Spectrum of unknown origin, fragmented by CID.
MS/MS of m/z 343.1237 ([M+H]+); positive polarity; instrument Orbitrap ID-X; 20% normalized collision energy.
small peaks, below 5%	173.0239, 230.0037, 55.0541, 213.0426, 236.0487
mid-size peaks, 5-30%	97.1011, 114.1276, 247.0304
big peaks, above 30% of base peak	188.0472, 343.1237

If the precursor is [M+H]+, then M = 343.1237 - 1.0073 = 342.1164 Da.
Accurate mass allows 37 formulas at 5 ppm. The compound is C16H23ClN2O2S (-1.3 ppm, 6 rings plus double bonds).
Which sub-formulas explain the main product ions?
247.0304 C9H12ClN2O2S+, loss of C7H12
188.0472 C8H11ClNO2+, loss of C8H13NS
114.1276 C7H16N+, loss of C9H8ClNO2S
97.1011 C7H13+, loss of C9H11ClN2O2S
Proposed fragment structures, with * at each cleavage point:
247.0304 *NC(=S)Nc1cc(OC)c(Cl)cc1OC
188.0472 *Nc1cc(OC)c(Cl)cc1OC
114.1276 *NC1CCCCCC1
97.1011 *C1CCCCCC1
This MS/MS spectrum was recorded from COc1cc(NC(=S)NC2CCCCCC2)c(OC)cc1Cl, which has the formula C16H23ClN2O2S.
